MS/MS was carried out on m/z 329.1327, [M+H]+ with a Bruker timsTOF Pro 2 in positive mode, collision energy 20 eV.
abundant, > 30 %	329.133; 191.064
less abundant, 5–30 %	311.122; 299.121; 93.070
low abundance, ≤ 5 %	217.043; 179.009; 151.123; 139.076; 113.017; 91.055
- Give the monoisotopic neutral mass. 328.1245
- Which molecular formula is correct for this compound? C18H20N2O2S
- Looking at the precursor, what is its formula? C18H21N2O2S+
- Which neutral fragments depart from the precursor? H2O (water) to 311.122, CH2O (formaldehyde) to 299.121
- Candidate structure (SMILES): O=C(Nc1nc(Cc2ccccc2)cs1)C1CC12CCOCC2
